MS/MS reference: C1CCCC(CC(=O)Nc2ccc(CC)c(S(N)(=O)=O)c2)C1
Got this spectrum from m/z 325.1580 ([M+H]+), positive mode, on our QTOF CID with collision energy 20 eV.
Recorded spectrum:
>30%: 120.0811 [C8H10N+], 244.1701 [C16H22NO+], 325.1584 [C16H25N2O3S+] | 5-30%: 184.0429 [C8H10NO2S+], 308.1319 [C16H22NO3S+] | <5%: 97.1014 [C7H13+]
CCS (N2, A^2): 185.8
